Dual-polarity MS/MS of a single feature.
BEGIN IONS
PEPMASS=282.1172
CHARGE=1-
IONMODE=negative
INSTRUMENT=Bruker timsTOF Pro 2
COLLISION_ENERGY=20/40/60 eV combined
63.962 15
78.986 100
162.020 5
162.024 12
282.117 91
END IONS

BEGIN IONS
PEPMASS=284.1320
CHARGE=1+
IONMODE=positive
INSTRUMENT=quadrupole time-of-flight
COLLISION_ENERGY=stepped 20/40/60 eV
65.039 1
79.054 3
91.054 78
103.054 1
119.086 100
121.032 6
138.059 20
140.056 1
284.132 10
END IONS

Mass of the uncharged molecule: 283.1245 from 282.1172 as [M-H]-; 283.1247 from 284.1320 as [M+H]+.
Question: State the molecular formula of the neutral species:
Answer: C14H21NO3S
Question: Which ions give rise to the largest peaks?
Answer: from the [M+H]+ precursor, 138.059 C4H12NO2S+, 121.032 C4H9O2S+, 119.086 C9H11+
Question: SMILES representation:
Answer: CC(C)(C(=O)NCCCS(C)(=O)=O)c1ccccc1
